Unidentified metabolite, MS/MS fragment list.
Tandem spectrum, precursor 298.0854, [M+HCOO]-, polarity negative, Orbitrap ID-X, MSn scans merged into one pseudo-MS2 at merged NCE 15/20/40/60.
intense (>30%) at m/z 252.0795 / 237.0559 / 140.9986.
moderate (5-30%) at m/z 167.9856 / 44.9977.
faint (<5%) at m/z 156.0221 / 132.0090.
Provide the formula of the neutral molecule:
C13H16ClNO2
Notes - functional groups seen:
amide; methoxy; benzene ring; aryl chloride
SMILES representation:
c1(Cl)cc(NC(=O)C2CC2(C)C)ccc1OC
